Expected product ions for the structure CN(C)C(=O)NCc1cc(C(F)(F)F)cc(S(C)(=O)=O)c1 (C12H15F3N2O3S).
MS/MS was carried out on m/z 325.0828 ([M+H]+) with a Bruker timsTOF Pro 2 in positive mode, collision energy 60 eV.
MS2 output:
abundant [> 30 %]: 158.034 [C8H5F3+]
less abundant [5–30 %]: 72.045 [C3H6NO+],89.040,108.038,127.036 [C7H5F2+],132.019,137.021,138.029,146.036,157.027 [C8H4F3+],175.039 [C8H9F2S+],237.019 [C9H8F3O2S+]
low abundance [≤ 5 %]: 96.037,107.030,114.029
CCS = 174.8
